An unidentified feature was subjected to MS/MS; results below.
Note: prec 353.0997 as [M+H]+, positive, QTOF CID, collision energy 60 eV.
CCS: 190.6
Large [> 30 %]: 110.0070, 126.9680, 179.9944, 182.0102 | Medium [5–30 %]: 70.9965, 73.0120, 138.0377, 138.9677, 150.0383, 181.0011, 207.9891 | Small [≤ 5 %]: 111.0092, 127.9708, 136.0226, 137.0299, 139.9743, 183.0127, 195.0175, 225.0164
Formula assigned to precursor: C16H21N2O3S2+. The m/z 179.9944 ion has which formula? C8H6NS2+. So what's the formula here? C16H20N2O3S2. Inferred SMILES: Cc1nc(-c2cccs2)sc1C(=O)NCC(O)C1CCOCC1. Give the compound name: N-[2-hydroxy-2-(oxan-4-yl)ethyl]-4-methyl-2-(thiophen-2-yl)-1,3-thiazole-5-carboxamide.
